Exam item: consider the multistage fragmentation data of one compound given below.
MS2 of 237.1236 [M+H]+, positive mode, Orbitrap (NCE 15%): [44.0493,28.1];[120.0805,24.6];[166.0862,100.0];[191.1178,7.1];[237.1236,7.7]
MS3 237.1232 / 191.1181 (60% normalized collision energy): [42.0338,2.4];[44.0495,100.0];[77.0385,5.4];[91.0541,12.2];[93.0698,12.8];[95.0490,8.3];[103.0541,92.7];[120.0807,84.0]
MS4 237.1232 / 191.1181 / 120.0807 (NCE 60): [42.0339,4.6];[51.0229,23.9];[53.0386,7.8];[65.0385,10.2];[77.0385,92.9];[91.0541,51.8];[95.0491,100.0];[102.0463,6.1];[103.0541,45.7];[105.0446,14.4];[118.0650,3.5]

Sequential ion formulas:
C12H17N2O3+, minus CH2O2 gives C11H15N2O+, minus C3H5NO gives C8H10N+
- Molecular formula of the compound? C12H16N2O3
- Compound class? Organic acids and derivatives > Carboxylic acids and derivatives > Amino acids, peptides, and analogues
- Deduced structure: CC(N)C(=O)NC(Cc1ccccc1)C(=O)O
- What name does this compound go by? Ala-phe
